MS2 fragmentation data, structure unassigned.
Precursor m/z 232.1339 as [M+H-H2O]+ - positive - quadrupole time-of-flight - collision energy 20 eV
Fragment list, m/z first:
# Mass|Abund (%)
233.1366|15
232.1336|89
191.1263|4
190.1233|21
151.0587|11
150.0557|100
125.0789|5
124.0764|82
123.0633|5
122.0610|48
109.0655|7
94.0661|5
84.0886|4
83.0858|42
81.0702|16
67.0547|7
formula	C14H19NO3
smiles	Cc1cccc(NC(=O)CC2(O)CCCC2)c1O
